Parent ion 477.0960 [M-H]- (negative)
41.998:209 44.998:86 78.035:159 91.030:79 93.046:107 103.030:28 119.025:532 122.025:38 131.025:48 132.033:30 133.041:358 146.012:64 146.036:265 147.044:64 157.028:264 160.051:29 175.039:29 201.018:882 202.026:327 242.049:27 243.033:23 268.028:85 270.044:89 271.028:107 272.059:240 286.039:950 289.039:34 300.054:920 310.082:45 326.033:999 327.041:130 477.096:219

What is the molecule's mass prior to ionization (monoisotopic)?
478.1044
Suggest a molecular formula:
C24H19ClN4O5
Peak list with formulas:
326.033 C16H9ClN3O3-, 300.054 C15H11ClN3O2-, 286.039 C14H9ClN3O2-
Double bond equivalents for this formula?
17
Give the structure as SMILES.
O=C(Cn1c(=O)n(Cc2ccc(Cl)cc2)c(=O)c2ncccc21)Nc1ccc2c(c1)OCCO2
Instrument:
Orbitrap ID-X, MSn scans merged into one pseudo-MS2
Collision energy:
merged NCE 20/30/40/60
